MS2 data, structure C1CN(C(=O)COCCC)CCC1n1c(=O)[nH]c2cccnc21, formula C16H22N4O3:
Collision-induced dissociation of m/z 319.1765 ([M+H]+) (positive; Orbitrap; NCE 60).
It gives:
41.0386   15 (C3H5+)
43.0542   18 (C3H7+)
82.0649   24 (C5H8N+)
84.0806   54 (C5H10N+)
96.0806   43 (C6H10N+)
136.0504   100 (C6H6N3O+)
188.0819   34 (C10H10N3O+)
